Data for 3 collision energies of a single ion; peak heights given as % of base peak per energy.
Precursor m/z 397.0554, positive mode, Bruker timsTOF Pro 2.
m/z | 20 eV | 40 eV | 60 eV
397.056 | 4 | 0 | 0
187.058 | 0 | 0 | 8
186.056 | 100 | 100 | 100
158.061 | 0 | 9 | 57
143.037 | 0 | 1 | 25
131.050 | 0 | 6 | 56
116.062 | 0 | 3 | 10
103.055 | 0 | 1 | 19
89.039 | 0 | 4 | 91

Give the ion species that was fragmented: [M+H]+. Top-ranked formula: C20H17BrN2O2. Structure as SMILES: Cn1cc(C(=O)NC2CC2c2ccccc2Br)c2ccccc2c1=O. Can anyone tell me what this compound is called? N-[(1R,2S)-2-(2-bromophenyl)cyclopropyl]-2-methyl-1-oxo-1,2-dihydroisoquinoline-4-carboxamide.
